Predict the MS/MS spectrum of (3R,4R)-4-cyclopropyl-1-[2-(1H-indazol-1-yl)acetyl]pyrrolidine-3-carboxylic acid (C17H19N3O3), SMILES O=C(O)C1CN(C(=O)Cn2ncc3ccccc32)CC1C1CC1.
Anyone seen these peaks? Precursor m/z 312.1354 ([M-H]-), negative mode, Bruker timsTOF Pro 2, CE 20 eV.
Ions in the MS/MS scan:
312.1327 100 C17H18N3O3-
268.1466 74
154.0863 35 C8H12NO2-
131.0611 15 C8H7N2-
